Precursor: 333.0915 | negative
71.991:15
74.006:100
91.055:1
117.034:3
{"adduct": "[M-H]-", "neutral_mass": "334.0987", "formula": "C16H18N2O4S", "fragments": "74.006 C2H4NS-; 71.991 C2H2NS-", "class": "Organic acids and derivatives > Carboxylic acids and derivatives > Amino acids, peptides, and analogues", "np_class": "Amino acids and Peptides / β-lactams / Penicillins", "smiles": "O=C(O)C1N2C(=O)C(NC(=O)Cc3ccccc3)C2SC1(C)C", "name": "penicillin g", "main_genus": "Penicillium", "instrument": "Orbitrap ID-X", "collision_energy": "NCE 60%"}
